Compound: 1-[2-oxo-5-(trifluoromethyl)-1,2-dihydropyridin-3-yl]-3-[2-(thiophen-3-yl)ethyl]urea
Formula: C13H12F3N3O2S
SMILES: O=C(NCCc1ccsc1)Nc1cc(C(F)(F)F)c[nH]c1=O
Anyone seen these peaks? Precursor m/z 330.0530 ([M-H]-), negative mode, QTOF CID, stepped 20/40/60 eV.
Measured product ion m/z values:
(107.004, 2) | (135.000, 4)
(157.022, 32) <C6H3F2N2O-> | (177.028, 74) <C6H4F3N2O->
(183.001, 13) <C7HF2N2O2-> | (203.007, 100) <C7H2F3N2O2->
